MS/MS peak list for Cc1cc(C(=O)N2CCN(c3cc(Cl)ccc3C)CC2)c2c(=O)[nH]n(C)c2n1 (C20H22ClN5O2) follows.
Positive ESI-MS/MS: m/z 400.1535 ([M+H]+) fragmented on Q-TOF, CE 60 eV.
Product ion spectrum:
134.072   1.00 C7H8N3+
162.067   0.89 C8H8N3O+
107.060   0.73
189.077   0.63 C9H9N4O+
106.053   0.54
164.082   0.31 C8H10N3O+
149.059   0.28
105.045   0.27
190.062   0.18 C9H8N3O2+
190.085   0.14
92.049   0.10
CCS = 196.6
